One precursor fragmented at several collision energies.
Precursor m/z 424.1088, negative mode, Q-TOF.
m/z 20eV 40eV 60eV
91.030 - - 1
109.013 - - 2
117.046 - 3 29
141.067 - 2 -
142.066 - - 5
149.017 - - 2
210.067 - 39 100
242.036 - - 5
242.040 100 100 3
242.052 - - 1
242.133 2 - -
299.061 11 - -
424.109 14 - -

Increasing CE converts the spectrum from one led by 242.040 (C12H8N3OS-) to one led by 210.067 (C12H8N3O-).
Question: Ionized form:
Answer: [M-H]-
Question: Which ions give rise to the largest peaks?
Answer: 299.061 C14H11N4O2S-, 242.040 C12H8N3OS-, 210.067 C12H8N3O-, 117.046 C7H5N2-
Question: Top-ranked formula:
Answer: C20H19N5O4S
Question: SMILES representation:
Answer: O=C(CSc1nnc(-c2ccco2)n1-c1ccccc1)NC(=O)CN1CCCC1=O
